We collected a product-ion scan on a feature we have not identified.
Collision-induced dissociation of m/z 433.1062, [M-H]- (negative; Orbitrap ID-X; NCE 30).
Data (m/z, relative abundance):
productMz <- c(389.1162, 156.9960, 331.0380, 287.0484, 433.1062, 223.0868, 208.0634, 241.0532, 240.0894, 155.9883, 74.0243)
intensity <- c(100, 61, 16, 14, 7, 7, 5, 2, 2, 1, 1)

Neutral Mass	434.1148
Precursor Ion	C20H21N2O7S-
Fragments	389.1162 C19H21N2O5S-, 331.0380 C15H11N2O5S-, 287.0484 C14H11N2O3S-, 156.9960 C6H5O3S-
Neutral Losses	CO2 (carbon dioxide) to 389.1162
Formula	C20H22N2O7S
Rdbe	11
Class	Benzene and substituted derivatives / Benzoic acids and derivatives
Groups	carboxylic acid; ester; amide; aniline nitrogen; sulfonamide; benzene ring
Smiles	CC(C)(C)C(=O)Oc1ccc(S(=O)(=O)Nc2ccccc2C(=O)NCC(=O)O)cc1
Name	Sivelestat
